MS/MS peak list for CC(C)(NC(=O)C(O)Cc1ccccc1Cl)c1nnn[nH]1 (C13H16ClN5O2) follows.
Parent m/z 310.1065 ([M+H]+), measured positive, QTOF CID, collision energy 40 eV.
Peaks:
mass	83.061	91.055	102.047	103.055	111.067	113.016	119.050	137.016	139.032	140.028	154.042	155.026
INTENSITY	48.4	15.5	6.7	19.2	100.0	6.5	10.4	41.6	33.0	21.9	8.8	31.0
assignment	-	C7H7+	C8H6+	C8H7+	C4H7N4+	C6H6Cl+	C8H7O+	C8H6Cl+	C8H8Cl+	-	C8H9ClN+	C8H8ClO+
CCS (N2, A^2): 168.6
